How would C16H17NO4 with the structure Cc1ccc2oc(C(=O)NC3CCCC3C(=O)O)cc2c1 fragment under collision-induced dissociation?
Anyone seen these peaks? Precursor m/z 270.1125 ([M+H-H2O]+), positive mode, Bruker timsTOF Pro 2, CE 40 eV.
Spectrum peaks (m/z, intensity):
+++ (over 30%): 95.049 [C6H7O+] | ++ (5 to 30%): 159.045 [C10H7O2+]	67.054 [C5H7+]	103.054 [C8H7+] | + (up to 5%): 65.039 [C5H5+]
Collision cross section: 162.2
